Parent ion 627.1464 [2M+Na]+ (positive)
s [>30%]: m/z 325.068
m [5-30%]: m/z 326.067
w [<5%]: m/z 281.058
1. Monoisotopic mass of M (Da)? 302.0791
2. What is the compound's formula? C12H10F4N4O
3. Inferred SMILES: O=C(CC(F)(F)F)NCc1nc(-c2ccc(F)cc2)n[nH]1
4. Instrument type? Bruker timsTOF Pro 2
5. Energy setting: 40 eV
6. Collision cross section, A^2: 223.8
